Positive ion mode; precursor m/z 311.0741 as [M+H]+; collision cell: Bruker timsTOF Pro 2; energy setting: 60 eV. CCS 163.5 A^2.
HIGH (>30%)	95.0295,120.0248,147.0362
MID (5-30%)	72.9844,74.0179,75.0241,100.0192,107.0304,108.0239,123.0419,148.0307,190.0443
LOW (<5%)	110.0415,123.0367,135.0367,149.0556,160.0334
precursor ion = C16H9F2N4O+
fragments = 95.0295 C6H4F+
formula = C16H8F2N4O
rdbe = 14
smiles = O=c1nc2c3ccc(F)cc3ncn2nc1-c1ccc(F)cc1
